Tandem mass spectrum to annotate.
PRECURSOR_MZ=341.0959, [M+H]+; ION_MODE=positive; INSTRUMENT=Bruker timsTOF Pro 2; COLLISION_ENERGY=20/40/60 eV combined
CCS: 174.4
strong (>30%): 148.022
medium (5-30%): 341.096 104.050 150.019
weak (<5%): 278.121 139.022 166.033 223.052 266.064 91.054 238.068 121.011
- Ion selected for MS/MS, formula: C18H17N2O3S+
- Determine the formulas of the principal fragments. 148.022 C8H6NS+; 104.050 C7H6N+
- If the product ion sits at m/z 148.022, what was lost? C10H11NO3
- Identify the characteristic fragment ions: 91.054 = benzyl/tropylium
- Formula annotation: C18H16N2O3S
- Double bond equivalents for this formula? 12
- Which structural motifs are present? ester, amide, benzene ring, thiazole
- Translate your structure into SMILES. O=C(Cc1ccccc1)NCC(=O)OCc1nc2ccccc2s1
